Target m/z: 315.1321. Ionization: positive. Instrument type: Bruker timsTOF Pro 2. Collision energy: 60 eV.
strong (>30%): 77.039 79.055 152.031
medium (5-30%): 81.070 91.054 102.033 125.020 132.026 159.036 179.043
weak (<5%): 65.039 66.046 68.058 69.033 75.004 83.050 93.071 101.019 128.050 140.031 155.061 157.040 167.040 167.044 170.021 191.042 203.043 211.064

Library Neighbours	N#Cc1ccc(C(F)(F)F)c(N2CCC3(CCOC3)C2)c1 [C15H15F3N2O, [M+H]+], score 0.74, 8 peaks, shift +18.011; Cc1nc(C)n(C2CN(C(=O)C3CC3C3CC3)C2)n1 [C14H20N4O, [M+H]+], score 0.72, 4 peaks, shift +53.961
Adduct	[M+H]+
Candidate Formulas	C10H15FN8O3 (-0.9 ppm), C15H17F3N2O2 (+1.9 ppm), C11H24FN2O3PS (+6.0 ppm), C17H24ClFS (-7.3 ppm), C12H26O5S2 (+8.5 ppm); 47 CHNOPSFCl formulas within 10 ppm
Formula	C15H17F3N2O2
Fragments	152.031 C8H4F2N+; 91.054 C7H7+; 81.070 C6H9+; 79.055 C6H7+; 77.039 C6H5+
Rdbe	7
Smiles	N#Cc1ccc(C(F)(F)F)c(NCC2(CCO)CCOC2)c1
